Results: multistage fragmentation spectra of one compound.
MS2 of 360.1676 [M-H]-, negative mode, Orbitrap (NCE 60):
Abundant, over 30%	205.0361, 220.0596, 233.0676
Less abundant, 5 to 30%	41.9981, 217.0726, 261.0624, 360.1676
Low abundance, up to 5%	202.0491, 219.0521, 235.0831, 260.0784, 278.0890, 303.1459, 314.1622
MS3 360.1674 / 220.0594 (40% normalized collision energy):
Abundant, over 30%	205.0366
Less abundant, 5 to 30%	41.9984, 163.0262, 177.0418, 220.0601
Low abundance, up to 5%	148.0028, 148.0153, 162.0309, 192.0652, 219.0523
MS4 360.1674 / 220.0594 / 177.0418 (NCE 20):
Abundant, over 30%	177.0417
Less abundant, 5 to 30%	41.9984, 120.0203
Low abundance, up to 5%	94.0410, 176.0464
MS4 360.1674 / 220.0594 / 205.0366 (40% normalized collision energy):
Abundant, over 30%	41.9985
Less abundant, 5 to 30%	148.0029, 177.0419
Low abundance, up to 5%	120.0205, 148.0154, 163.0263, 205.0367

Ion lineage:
C17H22N5O4-, minus C8H14NO gives C9H8N4O3-, minus C2H3O gives C7H5N4O2-
C17H22N5O4-, minus C8H14NO gives C9H8N4O3-, minus CH3 gives C8H5N4O3-
State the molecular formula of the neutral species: C17H23N5O4
Give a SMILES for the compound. Cn1c(=O)c2nc(CCC(=O)NC3CCCCC3)c(=O)[nH]c2n(C)c1=O
